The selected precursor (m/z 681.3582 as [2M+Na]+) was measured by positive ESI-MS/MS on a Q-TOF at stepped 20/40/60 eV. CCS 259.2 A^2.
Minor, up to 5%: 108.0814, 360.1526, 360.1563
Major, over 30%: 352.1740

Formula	C17H23N5O2
Fragments	352.1740 C17H23N5NaO2+
Smiles	CCc1nc(C)c(C(=O)N2CCCC2c2ccc(N(C)C)nn2)o1
